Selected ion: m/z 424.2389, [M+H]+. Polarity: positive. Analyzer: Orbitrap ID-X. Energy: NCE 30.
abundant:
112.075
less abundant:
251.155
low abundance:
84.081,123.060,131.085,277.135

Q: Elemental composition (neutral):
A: C25H30FN3O2
Q: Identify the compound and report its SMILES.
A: Cc1ccc(CNC(=O)C2CCN(C(=O)NC3CC(c4ccccc4)C3)CC2)cc1F
